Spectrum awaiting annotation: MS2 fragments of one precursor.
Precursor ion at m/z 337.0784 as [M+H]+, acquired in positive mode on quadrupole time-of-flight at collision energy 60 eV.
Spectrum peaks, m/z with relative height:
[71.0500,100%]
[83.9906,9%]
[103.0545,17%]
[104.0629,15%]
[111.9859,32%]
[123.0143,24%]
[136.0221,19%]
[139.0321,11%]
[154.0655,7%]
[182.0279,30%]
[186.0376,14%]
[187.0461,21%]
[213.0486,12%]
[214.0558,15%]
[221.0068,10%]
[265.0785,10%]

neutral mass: 336.0699
precursor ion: C16H18ClN2O2S+
fragments: 182.0279 C8H8NO2S+, 111.9859 C4H2NOS+, 71.0500 C4H7O+
formula: C16H17ClN2O2S
rdbe: 9
groups: amide; benzene ring; thiazole; aryl chloride
name: N-(4-chloro-2,6-dimethylphenyl)-2-(oxolan-2-yl)-1,3-thiazole-4-carboxamide
smiles: c1c(Cl)cc(C)c(NC(=O)c2csc(C3CCCO3)n2)c1C
